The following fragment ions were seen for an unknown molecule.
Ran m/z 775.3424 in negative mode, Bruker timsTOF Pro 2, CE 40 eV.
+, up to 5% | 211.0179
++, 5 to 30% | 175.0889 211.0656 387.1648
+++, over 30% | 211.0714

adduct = [2M-H]-
neutral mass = 388.1747
precursor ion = C38H47N8O10-
formula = C19H24N4O5
smiles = CCCn1c(=O)n(CCC(=O)N2CCNC(=O)C2CC(=O)O)c2ccccc21
